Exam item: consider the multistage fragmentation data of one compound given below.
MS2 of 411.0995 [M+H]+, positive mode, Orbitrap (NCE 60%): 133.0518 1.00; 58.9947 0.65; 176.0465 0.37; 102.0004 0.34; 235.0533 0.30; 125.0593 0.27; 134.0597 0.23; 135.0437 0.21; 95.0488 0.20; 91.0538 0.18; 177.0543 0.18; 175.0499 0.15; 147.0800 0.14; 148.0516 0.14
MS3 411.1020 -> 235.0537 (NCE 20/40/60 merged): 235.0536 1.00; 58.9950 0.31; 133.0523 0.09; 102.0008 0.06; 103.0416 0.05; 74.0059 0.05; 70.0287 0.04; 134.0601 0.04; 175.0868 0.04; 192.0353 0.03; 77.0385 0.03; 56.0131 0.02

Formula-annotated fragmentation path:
C21H19N2O5S+ -(C10H8O3)-> C11H11N2O2S+
Give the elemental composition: C21H18N2O5S. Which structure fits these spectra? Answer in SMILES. c1cc2c(C)cc(=O)oc2cc1OCCSc1nnc(-c2cccc(OC)c2)o1.
